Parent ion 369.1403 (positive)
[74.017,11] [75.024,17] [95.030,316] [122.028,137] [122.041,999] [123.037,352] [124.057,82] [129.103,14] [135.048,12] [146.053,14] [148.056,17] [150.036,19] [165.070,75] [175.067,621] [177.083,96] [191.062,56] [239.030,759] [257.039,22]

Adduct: [M+H]+
Neutral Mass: 368.1318
Formula: C16H21FN4O3S
Fragments: 239.030 C10H8FN2O2S+, 177.083 C10H10FN2+, 175.067 C10H8FN2+, 122.028 C3H8NO2S+, 95.030 C6H4F+
Rdbe: 8
Smiles: CCNC(=O)CN(CC)S(=O)(=O)c1cnn(-c2ccc(F)cc2)c1C
Name: N-ethyl-2-[N-ethyl-1-(4-fluorophenyl)-5-methyl-1H-pyrazole-4-sulfonamido]acetamide
Instrument: Bruker timsTOF Pro 2
Collision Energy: 40 eV
Ccs: 187.0
